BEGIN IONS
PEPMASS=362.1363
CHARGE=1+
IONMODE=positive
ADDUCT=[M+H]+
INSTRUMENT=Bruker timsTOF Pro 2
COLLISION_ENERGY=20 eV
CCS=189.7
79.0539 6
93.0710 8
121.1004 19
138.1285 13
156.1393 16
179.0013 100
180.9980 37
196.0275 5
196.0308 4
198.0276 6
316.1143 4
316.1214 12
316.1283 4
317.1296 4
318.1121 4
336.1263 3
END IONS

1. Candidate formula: C17H20ClN5O2
2. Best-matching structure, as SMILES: O=C(NCC1CCC2(CCCC2)O1)c1ccc(-n2cnnn2)cc1Cl
